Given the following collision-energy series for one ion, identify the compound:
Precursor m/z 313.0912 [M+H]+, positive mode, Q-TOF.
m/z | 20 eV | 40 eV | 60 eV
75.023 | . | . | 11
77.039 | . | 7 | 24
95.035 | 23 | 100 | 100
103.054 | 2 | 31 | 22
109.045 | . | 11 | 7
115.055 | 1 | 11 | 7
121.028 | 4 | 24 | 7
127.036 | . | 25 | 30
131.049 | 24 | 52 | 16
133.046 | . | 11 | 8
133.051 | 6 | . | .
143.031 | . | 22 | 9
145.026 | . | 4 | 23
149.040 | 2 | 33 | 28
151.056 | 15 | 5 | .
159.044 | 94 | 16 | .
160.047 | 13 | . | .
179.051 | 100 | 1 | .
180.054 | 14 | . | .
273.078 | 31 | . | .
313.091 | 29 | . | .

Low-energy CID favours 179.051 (C10H8FO2+), whereas high-energy CID favours 95.035 (C3H3N4+).
Fragments	273.078 C13H10FN4O2+, 179.051 C10H8FO2+, 145.026 C7H4F3+, 143.031 C7H5F2O+, 131.049 C9H7O+, 127.036 C7H5F2+, 109.045 C7H6F+, 103.054 C8H7+
Formula	C13H11F3N4O2
Smiles	N#Cc1ncn(CC(O)COc2ccccc2C(F)(F)F)n1
